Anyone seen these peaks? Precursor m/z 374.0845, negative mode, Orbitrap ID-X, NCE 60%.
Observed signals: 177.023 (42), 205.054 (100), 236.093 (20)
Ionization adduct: [M+Cl]-
Which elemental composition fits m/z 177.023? C7H5N4S-
Formula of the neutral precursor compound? C17H17N5OS
Deduced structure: CCn1c(SCC(=O)Nc2ccccc2)nnc1-c1cccnc1
